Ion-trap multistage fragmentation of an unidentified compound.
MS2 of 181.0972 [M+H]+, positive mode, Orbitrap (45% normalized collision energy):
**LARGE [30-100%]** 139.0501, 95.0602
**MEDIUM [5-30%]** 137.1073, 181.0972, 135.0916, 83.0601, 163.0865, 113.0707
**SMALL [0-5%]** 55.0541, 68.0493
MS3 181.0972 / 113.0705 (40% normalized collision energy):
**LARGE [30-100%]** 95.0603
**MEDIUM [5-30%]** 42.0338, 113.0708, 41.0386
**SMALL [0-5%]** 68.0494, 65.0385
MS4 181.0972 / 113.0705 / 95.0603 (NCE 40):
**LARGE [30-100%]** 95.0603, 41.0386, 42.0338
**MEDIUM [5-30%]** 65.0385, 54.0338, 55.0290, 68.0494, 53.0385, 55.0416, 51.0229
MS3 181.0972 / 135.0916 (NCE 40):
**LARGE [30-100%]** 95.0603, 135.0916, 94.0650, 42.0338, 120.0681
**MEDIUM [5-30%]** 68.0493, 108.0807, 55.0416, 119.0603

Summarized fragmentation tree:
C9H13N2O2+, minus C4H4O gives C5H9N2O+, minus H2O gives C5H7N2+
C9H13N2O2+, minus CH2O2 gives C8H11N2+
Q: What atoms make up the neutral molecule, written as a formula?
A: C9H12N2O2
Q: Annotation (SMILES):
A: Cn1nc2c(c1C(=O)O)CCCC2
